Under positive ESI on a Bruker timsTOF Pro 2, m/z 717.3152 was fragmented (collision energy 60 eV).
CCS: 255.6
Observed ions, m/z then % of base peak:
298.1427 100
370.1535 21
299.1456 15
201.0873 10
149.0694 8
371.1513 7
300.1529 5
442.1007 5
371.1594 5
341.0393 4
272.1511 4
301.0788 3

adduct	[2M+Na]+
formula	C21H21N3O2
fragments	370.1535 C21H21N3NaO2+, 149.0694 C6H10N2NaO+
groups	amide, nitrile, benzene ring, piperidine
smiles	Cc1ccccc1C(=O)N1CCC(C(=O)Nc2cccc(C#N)c2)CC1
